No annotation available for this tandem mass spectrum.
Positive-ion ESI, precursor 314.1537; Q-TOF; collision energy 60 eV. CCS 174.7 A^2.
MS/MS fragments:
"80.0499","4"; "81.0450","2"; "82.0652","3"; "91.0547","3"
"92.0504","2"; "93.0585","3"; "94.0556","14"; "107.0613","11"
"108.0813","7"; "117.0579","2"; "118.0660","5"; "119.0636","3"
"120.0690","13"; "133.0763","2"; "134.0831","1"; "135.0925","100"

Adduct [M+H]+ -> M = 314.1537 - 1.0073 = 313.1464 Da
Of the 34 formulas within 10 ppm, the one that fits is C14H23N3O3S (+1.3 ppm, RDBE 5).
Explaining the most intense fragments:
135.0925 C8H11N2+, loss of C6H13NO3S
120.0690 C7H8N2+, loss of C7H16NO3S
118.0660 C8H8N+, loss of C6H16N2O3S
107.0613 C6H7N2+, loss of C8H17NO3S
93.0585 C6H7N+, loss of C8H17N2O3S
Taken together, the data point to O=S(=O)(CCC1CCCO1)NCc1cn2c(n1)CCCC2 (C14H23N3O3S).
